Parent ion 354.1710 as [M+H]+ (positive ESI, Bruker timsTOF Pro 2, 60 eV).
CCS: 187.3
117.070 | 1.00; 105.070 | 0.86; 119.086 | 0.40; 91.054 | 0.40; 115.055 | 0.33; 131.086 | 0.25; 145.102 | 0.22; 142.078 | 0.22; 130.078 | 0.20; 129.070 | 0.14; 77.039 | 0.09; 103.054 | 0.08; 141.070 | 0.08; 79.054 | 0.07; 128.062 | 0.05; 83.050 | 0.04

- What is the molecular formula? C21H23NO4
- Can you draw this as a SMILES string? Cc1ccc(C2(C(=O)Nc3cccc(CC(=O)O)c3)CCOCC2)cc1
